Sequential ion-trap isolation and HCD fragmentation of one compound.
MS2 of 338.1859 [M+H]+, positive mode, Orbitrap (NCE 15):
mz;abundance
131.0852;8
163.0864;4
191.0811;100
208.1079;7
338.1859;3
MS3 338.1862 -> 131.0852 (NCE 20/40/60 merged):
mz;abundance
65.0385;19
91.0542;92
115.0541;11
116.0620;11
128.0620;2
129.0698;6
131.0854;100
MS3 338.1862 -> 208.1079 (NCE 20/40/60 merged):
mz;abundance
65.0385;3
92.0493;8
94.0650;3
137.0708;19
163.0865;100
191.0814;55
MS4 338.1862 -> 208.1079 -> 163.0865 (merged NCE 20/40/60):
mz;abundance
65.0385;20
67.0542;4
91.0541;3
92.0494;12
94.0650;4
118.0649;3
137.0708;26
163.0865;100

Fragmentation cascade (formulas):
C20H24N3O2+ -(C10H13N3O2)-> C10H11+
C20H24N3O2+ -(C10H10)-> C10H14N3O2+ -(CH3NO)-> C9H11N2O+
Q: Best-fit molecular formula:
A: C20H23N3O2
Q: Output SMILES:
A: CC(C(=O)NC1CCCc2ccccc21)n1nc2c(cc1=O)CCC2
